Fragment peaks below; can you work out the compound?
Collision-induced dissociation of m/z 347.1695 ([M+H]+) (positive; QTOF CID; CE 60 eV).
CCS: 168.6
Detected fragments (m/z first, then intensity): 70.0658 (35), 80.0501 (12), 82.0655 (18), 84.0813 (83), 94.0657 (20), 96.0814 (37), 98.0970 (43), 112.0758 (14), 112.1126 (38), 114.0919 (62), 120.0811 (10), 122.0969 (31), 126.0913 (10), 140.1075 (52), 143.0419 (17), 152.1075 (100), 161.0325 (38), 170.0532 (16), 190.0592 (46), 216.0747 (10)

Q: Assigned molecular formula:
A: C15H21F3N4O2
Q: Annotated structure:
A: c1(C(F)(F)F)cc(C)nc(NCC2(CO)COCC3CCCN32)n1
